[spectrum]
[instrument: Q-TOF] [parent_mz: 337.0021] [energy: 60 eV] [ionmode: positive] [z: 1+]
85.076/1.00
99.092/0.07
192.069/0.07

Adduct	[M+H]+
Formula	C11H14BrFN2O2S
Fragments	99.092 C5H11N2+, 85.076 C4H9N2+
Smiles	Brc1cc(F)ccc1S(=O)(=O)N1CCNC(C)C1
